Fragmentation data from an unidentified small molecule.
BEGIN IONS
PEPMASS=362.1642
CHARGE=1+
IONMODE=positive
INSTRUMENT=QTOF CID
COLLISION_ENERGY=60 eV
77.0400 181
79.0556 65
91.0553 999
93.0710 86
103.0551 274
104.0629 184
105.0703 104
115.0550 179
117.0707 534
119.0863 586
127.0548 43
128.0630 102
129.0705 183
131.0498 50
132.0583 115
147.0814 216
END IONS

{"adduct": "[M+H]+", "fragments": "147.0814 C10H11O+; 119.0863 C9H11+; 117.0707 C9H9+; 103.0551 C8H7+; 91.0553 C7H7+", "diagnostic_ions": "91.0553 = benzyl/tropylium; 77.0400 = phenyl", "formula": "C19H24ClN3O2", "rdbe": "9", "smiles": "c1c(Cl)cnn1CC1CC(O)C(NCc2cccc3c2COCC3)C1"}
